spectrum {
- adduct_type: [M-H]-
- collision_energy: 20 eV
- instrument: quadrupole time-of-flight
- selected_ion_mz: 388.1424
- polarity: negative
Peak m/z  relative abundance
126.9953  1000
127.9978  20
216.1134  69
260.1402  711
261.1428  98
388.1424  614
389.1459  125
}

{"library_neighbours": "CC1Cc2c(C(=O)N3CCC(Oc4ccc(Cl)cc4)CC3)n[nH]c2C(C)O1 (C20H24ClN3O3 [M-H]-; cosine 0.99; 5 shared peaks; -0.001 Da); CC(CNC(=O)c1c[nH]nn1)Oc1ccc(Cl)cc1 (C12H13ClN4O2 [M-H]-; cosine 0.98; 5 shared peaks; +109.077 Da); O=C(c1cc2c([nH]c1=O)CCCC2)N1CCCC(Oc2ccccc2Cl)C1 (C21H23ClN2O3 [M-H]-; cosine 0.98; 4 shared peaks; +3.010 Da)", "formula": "C20H24ClN3O3", "fragments": "260.1402 C14H18N3O2-, 216.1134 C12H14N3O-, 126.9953 C6H4ClO-", "groups": "amide, benzene ring, piperidine, pyrazole, aryl chloride", "smiles": "CC1Cc2c(C(=O)N3CCC(Oc4ccccc4Cl)CC3)n[nH]c2C(C)O1"}
